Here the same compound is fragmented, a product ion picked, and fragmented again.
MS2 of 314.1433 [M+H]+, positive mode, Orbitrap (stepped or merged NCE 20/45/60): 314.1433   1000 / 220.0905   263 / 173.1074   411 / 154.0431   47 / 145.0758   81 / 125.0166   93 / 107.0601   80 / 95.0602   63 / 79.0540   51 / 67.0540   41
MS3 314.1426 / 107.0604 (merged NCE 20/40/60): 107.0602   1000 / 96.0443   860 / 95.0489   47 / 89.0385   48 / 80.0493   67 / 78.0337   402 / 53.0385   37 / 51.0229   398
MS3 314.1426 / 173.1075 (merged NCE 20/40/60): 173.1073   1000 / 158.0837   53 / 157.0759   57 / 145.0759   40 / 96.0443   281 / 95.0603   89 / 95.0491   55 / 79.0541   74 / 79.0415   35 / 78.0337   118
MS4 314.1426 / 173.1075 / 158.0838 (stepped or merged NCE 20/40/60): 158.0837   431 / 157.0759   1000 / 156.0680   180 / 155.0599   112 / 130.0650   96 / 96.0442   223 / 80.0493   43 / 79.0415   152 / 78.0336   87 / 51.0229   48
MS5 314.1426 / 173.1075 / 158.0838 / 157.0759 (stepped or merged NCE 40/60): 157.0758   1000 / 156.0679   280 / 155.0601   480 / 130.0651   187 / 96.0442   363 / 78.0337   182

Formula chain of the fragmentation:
C16H20N5S+, minus C10H13N3S gives C6H7N2+
C16H20N5S+, minus C5H7N3S gives C11H13N2+, minus CH3 gives C10H10N2+, minus H gives C10H9N2+
Which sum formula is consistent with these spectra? C16H19N5S. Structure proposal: c1ccc(N2CC3CCN(c4nnc(C5CC5)s4)C3C2)nc1.
